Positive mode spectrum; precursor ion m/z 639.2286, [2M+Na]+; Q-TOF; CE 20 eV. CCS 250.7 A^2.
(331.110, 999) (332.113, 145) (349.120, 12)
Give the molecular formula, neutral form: C15H20N2O3S
